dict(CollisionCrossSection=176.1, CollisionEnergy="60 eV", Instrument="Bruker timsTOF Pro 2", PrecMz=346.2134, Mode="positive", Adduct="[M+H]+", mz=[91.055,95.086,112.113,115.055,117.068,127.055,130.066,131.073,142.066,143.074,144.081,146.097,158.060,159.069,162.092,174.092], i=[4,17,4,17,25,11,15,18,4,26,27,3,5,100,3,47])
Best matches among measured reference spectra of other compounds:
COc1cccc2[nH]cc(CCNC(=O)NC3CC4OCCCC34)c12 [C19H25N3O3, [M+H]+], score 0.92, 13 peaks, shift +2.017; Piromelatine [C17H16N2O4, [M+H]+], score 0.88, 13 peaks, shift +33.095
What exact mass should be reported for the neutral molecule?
345.2052
Best-fit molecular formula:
C19H27N3O3
Annotate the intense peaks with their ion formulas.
174.092 C11H12NO+; 159.069 C10H9NO+; 144.081 C10H10N+; 143.074 C10H9N+; 117.068 C4H9N2O2+
Key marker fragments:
130.066 = indolylmethyl (quinolinium)
Annotated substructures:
alcohol; methoxy; urea; benzene ring; indole
Write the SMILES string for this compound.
c12c(CCNC(=O)NCC3CCCCC3O)c[nH]c1cccc2OC
